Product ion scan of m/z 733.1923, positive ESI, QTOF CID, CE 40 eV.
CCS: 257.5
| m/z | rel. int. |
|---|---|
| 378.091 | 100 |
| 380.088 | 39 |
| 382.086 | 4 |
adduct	[2M+Na]+
formula	C17H22ClNO3S
